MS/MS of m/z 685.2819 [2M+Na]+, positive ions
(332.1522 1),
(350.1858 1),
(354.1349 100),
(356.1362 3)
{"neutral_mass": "331.1453", "formula": "C15H25NO5S", "precursor_ion": "C30H50N2NaO10S2+", "instrument": "Bruker timsTOF Pro 2", "collision_energy": "20 eV", "ccs": "263.9"}
